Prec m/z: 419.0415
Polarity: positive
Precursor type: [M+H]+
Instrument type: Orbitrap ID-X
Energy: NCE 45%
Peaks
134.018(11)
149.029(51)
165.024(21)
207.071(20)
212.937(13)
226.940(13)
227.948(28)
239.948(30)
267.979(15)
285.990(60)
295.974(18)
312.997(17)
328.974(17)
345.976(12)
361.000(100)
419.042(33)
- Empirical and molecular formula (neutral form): C19H19BrN2O2S
- Key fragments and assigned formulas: 361.000 C16H14BrN2OS+; 345.976 C15H11BrN2OS+; 328.974 C15H10BrN2S+; 295.974 C12H11BrNOS+
- Calculate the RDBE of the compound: 11
- Output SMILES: c1(N=c2scc(-c3ccc(Br)cc3)n2CCCO)ccccc1OC
- Give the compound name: 3-(4-(4-bromophenyl)-2-[(2-methoxyphenyl)imino]-1,3-thiazol-3(2H)-yl)-1-propanol
